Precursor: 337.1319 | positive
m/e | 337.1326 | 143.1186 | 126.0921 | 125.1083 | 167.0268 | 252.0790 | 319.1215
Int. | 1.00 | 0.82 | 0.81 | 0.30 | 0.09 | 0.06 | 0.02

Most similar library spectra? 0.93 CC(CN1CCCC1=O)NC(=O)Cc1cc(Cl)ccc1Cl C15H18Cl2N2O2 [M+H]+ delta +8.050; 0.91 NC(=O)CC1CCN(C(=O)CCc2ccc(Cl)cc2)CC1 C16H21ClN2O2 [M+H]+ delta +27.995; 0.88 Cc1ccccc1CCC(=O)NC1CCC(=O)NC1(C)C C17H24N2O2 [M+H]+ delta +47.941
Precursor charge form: [M+H]+
Which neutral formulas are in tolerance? C12H24ClF3N2OS (-1.1 ppm), C17H21ClN2O3 (+1.6 ppm), C16H21N2O4P (+2.2 ppm), C13H22F5O2P (-9.3 ppm); 66 CHNOPSFCl formulas within 10 ppm
Formula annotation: C17H21ClN2O3
How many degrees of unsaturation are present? 8
Structure, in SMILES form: CC(CN1CCCC1=O)NC(=O)Cc1cc(Cl)cc2c1OCC2
Which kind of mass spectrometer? Bruker timsTOF Pro 2
Energy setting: 20 eV
CCS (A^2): 180.1
